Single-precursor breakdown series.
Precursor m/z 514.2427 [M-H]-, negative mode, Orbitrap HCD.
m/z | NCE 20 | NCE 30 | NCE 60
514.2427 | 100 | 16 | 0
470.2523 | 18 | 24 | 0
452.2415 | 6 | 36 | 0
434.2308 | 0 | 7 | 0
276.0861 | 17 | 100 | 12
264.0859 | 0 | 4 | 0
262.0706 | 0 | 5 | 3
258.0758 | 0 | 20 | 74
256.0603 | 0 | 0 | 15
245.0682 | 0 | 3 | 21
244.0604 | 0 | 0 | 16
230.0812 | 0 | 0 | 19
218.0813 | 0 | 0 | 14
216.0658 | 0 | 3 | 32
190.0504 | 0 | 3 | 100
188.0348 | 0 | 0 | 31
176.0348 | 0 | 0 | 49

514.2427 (C28H36NO8-) dominates at low energy and 190.0504 (C10H8NO3-) at high energy.
1. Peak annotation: 470.2523 C27H36NO6-; 452.2415 C27H34NO5-; 276.0861 C14H14NO5-; 258.0758 C14H12NO4-; 256.0603 C14H10NO4-; 244.0604 C13H10NO4-; 230.0812 C13H12NO3-; 218.0813 C12H12NO3-
2. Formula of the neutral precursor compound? C28H37NO8
3. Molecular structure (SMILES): Oc1cc2c(c3c1CC(O)C(C)(CCC=C(C)CCC=C(C)C)O3)CN(C(CCC(=O)O)C(=O)O)C2=O
